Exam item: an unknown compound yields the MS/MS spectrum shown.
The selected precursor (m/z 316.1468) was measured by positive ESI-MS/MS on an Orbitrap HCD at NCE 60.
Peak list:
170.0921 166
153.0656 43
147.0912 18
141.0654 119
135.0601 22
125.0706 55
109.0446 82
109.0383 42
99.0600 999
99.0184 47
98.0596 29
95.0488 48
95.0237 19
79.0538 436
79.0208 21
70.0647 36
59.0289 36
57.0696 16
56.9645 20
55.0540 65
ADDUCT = [M+H]+
FORMULA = C14H19F2N3O3
SMILES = O=C1NC(=O)C2(CCCN(C(=O)C3CCC(F)(F)CC3)C2)N1
